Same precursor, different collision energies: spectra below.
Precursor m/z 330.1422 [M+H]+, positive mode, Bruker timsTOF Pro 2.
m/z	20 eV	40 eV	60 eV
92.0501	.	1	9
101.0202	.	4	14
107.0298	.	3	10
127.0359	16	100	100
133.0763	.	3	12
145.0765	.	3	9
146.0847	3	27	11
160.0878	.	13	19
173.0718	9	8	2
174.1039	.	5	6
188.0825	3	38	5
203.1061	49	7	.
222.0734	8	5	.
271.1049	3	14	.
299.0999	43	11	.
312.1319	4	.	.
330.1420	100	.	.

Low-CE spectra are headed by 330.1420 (C18H18F2N3O+); high-CE spectra are headed by 127.0359 (C7H5F2+).
- Elemental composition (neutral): C18H17F2N3O
- Canonical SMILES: Cc1ccc2nc(CN(C)Cc3ccc(F)c(F)c3)cc(=O)n2c1
- State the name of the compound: 2-({[(3,4-difluorophenyl)methyl](methyl)amino}methyl)-7-methyl-4H-pyrido[1,2-a]pyrimidin-4-one
